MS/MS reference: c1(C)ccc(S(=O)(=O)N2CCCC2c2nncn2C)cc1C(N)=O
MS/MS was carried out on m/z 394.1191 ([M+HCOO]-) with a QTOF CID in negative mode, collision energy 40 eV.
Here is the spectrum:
133.0529:3[C6H5N4-] 134.0609:56[C8H8NO-] 155.0179:11[C7H7O2S-] 198.0226:100[C8H8NO3S-] 215.0603:2[C7H11N4O2S-]
CCS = 184.8
